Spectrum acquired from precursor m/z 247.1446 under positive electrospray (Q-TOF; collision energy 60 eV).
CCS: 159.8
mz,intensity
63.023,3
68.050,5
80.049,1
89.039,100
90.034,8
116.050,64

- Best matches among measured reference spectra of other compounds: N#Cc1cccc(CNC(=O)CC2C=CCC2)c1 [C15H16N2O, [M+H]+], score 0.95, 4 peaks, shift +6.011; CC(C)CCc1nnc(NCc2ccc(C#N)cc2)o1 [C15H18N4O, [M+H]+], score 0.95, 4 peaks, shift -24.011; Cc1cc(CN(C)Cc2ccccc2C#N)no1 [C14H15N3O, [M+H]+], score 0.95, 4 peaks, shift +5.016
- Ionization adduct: [M+H]+
- Which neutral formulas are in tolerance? C7H18N8S (-0.8 ppm), C14H18N2O2 (+2.0 ppm), C11H19FN2O3 (-2.6 ppm), C13H23ClO2 (-5.4 ppm); 8 CHNOPSFCl formulas within 10 ppm
- Predicted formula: C14H18N2O2
- Identify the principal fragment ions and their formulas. 116.050 C8H6N+; 89.039 C7H5+; 68.050 C4H6N+
- What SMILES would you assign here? COC1CC(CO)N(Cc2ccc(C#N)cc2)C1
